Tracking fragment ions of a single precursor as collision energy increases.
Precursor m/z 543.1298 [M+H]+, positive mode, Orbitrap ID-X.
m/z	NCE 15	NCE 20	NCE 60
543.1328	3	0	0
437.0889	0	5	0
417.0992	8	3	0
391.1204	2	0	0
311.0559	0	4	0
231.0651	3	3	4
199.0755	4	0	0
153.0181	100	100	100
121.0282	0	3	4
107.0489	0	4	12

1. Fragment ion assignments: 107.0489 C7H7O+
2. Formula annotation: C30H22O10
3. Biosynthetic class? Shikimates and Phenylpropanoids > Flavonoids
4. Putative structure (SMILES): O=C1c2c(O)cc(O)cc2OC(c2ccc(O)cc2)C1C1C(=O)c2c(O)cc(O)cc2OC1c1ccc(O)cc1
